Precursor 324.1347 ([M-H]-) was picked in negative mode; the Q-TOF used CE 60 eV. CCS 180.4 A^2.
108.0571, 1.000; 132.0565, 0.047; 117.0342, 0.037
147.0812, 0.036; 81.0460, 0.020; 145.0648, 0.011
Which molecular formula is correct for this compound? C18H19N3O3. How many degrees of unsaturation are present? 11. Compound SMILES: CC(=O)Nc1cccnc1NC(=O)CC1CCOc2ccccc21.
